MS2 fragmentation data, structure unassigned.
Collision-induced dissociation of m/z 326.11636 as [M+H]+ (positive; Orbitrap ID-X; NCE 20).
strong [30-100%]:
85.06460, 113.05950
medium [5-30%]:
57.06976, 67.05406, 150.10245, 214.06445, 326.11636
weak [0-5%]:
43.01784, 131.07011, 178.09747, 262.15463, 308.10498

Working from [M+H]+: M = 326.11636 - 1.0073 = 325.1091 Da.
The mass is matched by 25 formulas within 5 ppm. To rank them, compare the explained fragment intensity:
C14H19N3O4S -1.7 ppm, 100%
C9H20ClN7O2S +1.0 ppm, 97%
C11H17F2N3O6 +1.7 ppm, 97%
C12H13F2N7O2 -2.4 ppm, 96%
C11H17F2N3O6 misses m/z 262.15463; C14H19N3O4S gets it as C14H20N3O2+.
Most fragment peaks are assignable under C14H19N3O4S, so it is kept (-1.7 ppm, RDBE 7).
Here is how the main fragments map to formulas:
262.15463 C14H20N3O2+, loss of sulfur dioxide (O2S)
214.06445 C8H12N3O2S+, loss of C6H8O2
150.10245 C8H12N3+, loss of C6H8O4S
113.05950 C6H9O2+, loss of C8H11N3O2S
85.06460 C5H9O+, loss of C9H11N3O3S
67.05406 C5H7+, loss of C9H13N3O4S
57.06976 C4H9+, loss of C10H11N3O4S; butyl cation
Confirmed: CN1c2ccc(NC(=O)C3CCOCC3)cc2N(C)S1(=O)=O (C14H19N3O4S).
